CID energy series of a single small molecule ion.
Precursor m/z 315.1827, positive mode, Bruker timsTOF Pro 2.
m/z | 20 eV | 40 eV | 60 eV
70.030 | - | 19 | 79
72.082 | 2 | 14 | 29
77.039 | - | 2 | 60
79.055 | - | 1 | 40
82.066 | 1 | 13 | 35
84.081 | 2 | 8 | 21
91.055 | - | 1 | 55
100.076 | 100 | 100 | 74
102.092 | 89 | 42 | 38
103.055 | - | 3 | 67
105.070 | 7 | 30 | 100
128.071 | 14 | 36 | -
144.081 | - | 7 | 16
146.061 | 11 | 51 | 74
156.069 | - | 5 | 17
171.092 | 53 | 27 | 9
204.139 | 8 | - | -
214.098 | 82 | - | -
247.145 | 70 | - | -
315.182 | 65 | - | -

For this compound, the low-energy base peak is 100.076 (C5H10NO+) and the high-energy base peak is 105.070 (C8H9+).
adduct: [M+H]+
fragments: 247.145 C14H19N2O2+, 214.098 C12H12N3O+, 171.092 C11H11N2+, 156.069 C10H8N2+, 146.061 C9H8NO+, 128.071 C6H10NO2+, 105.070 C8H9+, 103.055 C8H7+
formula: C17H22N4O2
smiles: CC1CN(C(=O)NCc2cccc(Cn3cccn3)c2)CCO1
